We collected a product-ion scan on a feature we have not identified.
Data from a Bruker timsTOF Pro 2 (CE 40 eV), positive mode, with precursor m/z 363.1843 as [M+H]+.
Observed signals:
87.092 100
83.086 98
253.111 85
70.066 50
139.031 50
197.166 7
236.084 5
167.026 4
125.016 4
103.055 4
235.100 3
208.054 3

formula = C20H27ClN2O2
groups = amide, benzene ring, pyrrolidine, aryl chloride
smiles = O=C(CCc1ccccc1Cl)NC1CCN(C(=O)C2CCCCC2)C1
name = 3-(2-chlorophenyl)-N-(1-cyclohexanecarbonylpyrrolidin-3-yl)propanamide
